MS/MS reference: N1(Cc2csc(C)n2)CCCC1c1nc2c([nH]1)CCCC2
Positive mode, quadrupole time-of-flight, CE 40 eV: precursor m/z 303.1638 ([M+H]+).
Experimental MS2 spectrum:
70.996	6
112.022	100	C5H6NS+
123.092	18	C7H11N2+
163.124	13	C10H15N2+
175.124	9	C11H15N2+
181.080	48	C9H13N2S+
CCS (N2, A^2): 171.2
